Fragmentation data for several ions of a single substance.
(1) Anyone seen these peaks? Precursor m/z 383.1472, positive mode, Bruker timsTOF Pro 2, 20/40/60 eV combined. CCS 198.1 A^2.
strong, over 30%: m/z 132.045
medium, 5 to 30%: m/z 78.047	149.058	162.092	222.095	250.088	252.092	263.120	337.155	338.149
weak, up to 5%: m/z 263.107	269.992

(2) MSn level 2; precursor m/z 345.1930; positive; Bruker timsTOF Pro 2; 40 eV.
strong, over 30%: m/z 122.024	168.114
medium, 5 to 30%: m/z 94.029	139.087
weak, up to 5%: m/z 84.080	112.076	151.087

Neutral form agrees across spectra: 344.1840 from 383.1472 as [M+K]+, 344.1857 from 345.1930 as [M+H]+.
Q: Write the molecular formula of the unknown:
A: C18H24N4O3
Q: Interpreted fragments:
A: from the [M+H]+ precursor, 168.114 C8H14N3O+; 139.087 C7H11N2O+; 122.024 C6H4NO2+; 94.029 C5H4NO+
Q: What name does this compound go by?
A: 5-[3-(3-methyl-1,2,4-oxadiazol-5-yl)piperidine-1-carbonyl]-2-(2-methylpropoxy)pyridine
Q: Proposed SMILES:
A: Cc1noc(C2CCCN(C(=O)c3ccc(OCC(C)C)nc3)C2)n1
